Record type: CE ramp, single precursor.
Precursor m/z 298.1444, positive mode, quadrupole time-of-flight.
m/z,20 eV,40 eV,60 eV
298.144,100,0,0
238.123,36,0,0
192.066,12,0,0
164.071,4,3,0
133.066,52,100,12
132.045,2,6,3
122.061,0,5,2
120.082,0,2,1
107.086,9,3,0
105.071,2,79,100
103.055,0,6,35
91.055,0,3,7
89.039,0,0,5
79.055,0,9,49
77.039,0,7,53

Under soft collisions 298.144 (C18H20NO3+) leads; under hard collisions 105.071 (C8H9+) leads.
Adduct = [M+H]+
Fragments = 238.123 C16H16NO+, 192.066 C10H10NO3+, 133.066 C9H9O+, 105.071 C8H9+, 103.055 C8H7+, 79.055 C6H7+, 77.039 C6H5+
Formula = C18H19NO3
Smiles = COC(=O)Cc1ccc(NC(=O)c2cc(C)cc(C)c2)cc1
Name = methyl 2-[4-(3,5-dimethylbenzamido)phenyl]acetate
